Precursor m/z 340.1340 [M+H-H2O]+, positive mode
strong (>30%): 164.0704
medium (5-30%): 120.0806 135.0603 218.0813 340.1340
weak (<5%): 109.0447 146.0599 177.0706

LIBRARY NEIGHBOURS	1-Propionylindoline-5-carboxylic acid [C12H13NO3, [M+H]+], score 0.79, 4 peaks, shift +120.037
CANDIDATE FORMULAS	C20H20FNO4 (-1.0 ppm), C14H28ClNO5S (-1.1 ppm), C15H20F5NO3 (+2.7 ppm), C18H20ClN5O (+4.6 ppm); 36 CHNOPSFCl formulas within 5 ppm
FORMULA	C20H20FNO4
FRAGMENTS	218.0813 C12H12NO3+, 177.0706 C11H10FO+, 164.0704 C9H10NO2+, 135.0603 C9H8F+, 120.0806 C8H10N+
SMILES	c1ccc(C2COC(=O)N2C(=O)CCCC(O)c2ccc(F)cc2)cc1
INSTRUMENT	Orbitrap ID-X
COLLISION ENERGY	15% (normalized)
